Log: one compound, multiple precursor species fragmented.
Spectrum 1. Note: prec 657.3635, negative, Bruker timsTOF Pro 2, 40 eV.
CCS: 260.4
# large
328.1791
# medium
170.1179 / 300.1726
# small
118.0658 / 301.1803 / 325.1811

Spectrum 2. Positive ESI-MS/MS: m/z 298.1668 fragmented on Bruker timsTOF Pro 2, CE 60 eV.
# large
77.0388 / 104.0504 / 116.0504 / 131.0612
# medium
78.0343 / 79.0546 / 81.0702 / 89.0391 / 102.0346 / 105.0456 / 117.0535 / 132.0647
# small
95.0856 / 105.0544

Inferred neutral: 329.1854 from 657.3635 as [2M-H]-, 329.1857 from 298.1668 as [M+H-CH3OH]+
FORMULA: C17H23N5O2
FRAGMENTS: from the [M+H-CH3OH]+ precursor, 116.0504 C8H6N+; 104.0504 C7H6N+; 89.0391 C7H5+; 78.0343 C5H4N+; 77.0388 C6H5+
SMILES: COC1CCC(CC(=O)NCc2ccc(-c3nnn[nH]3)cc2)CC1
